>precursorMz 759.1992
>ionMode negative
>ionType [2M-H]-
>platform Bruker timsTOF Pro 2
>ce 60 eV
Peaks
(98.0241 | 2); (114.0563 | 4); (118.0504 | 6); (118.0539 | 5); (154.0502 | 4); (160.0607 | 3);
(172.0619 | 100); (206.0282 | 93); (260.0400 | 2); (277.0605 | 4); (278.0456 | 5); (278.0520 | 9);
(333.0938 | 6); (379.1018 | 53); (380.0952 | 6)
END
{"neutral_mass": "380.1042", "formula": "C17H20N2O6S", "smiles": "CC(O)(CNC(=O)CCNS(=O)(=O)c1ccc2ccccc2c1)C(=O)O"}
